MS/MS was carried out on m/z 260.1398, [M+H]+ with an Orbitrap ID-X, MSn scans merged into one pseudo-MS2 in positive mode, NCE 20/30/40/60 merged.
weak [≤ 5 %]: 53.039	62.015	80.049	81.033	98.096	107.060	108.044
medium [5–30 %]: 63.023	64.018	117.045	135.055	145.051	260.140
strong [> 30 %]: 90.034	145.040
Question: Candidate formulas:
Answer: C14H17N3O2 (+1.7 ppm), C9H20F3N3S (-1.9 ppm), C11H21ClF3N (+4.1 ppm), C12H22NO3P (-4.7 ppm); 7 CHNOPSFCl formulas within 5 ppm
Question: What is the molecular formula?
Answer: C14H17N3O2
Question: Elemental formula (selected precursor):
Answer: C14H18N3O2+
Question: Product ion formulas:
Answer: 145.040 C8H5N2O+, 117.045 C7H5N2+, 90.034 C6H4N+, 64.018 C4H2N+, 63.023 C5H3+
Question: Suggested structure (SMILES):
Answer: O=C(c1ccc2[nH]ncc2c1)N1CCC(CO)CC1
